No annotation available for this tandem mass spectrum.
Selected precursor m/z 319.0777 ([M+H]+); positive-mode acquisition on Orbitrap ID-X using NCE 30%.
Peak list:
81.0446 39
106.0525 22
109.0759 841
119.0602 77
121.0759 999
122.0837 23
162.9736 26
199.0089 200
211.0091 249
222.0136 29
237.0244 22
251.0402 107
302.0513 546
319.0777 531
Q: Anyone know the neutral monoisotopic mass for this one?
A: 318.0706
Q: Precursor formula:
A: C15H16ClN4S+
Q: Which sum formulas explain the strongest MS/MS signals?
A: 302.0513 C15H13ClN3S+; 211.0091 C9H8ClN2S+; 199.0089 C8H8ClN2S+; 121.0759 C7H9N2+; 109.0759 C6H9N2+
Q: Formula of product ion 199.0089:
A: C8H8ClN2S+
Q: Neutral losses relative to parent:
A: H3N (ammonia) to 302.0513
Q: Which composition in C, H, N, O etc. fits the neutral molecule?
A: C15H15ClN4S
Q: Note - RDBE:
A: 10
Q: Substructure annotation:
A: aniline nitrogen; benzene ring; imidazole; thiazole; aryl chloride
Q: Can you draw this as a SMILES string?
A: Cc1ccc(Cl)c2sc(N3CC(Cn4ccnc4)C3)nc12
